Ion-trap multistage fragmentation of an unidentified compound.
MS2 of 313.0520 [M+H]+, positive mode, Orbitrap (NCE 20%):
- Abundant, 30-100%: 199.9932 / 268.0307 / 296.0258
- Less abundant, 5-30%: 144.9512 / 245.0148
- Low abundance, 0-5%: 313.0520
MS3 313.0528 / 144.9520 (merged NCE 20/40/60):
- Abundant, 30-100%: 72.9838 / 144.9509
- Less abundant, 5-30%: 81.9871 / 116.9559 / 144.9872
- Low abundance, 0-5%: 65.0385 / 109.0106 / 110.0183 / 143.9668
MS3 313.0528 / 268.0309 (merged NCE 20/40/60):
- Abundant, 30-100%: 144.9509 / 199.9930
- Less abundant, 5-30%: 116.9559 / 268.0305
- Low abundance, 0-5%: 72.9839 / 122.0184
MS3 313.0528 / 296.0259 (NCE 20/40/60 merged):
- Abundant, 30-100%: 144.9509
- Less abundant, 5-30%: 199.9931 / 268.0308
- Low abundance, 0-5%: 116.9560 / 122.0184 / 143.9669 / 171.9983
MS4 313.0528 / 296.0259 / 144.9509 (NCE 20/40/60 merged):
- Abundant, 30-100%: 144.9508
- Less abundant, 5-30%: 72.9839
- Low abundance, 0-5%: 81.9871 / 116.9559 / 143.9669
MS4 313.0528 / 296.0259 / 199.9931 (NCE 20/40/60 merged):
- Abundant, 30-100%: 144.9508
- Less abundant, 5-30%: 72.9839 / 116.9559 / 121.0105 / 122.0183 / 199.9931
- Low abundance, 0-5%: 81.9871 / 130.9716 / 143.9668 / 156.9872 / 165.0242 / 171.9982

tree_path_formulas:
C12H14ClN4O2S+, minus C7H12N4O gives C5H2ClOS+
C12H14ClN4O2S+, minus CH3NO gives C11H11ClN3OS+
C12H14ClN4O2S+, minus H3N gives C12H11ClN3O2S+, minus C7H9N3O gives C5H2ClOS+
C12H14ClN4O2S+, minus H3N gives C12H11ClN3O2S+, minus C4H4N2O gives C8H7ClNOS+
- what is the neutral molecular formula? C12H13ClN4O2S
- Enter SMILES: CC(Cn1cccn1)(NC(=O)c1cscc1Cl)C(N)=O
- Any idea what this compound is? 2-[(4-chlorothiophen-3-yl)formamido]-2-methyl-3-(1H-pyrazol-1-yl)propanamide
